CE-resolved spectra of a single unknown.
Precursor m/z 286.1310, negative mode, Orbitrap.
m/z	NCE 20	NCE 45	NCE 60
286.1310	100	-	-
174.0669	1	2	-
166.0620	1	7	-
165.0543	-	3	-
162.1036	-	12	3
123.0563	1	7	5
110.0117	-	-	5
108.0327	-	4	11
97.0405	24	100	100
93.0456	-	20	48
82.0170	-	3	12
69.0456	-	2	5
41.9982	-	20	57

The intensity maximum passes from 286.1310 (C14H16N5O2-) at low energy to 97.0405 (C4H5N2O-) at high energy.
Precursor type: [M-H]-. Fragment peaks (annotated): 162.1036 C9H12N3-; 97.0405 C4H5N2O-; 93.0456 C5H5N2-; 41.9982 CNO-. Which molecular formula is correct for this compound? C14H17N5O2. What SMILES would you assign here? Cn1c(C(=O)N2CCN(c3ccncc3)CC2)c[nH]c1=O.
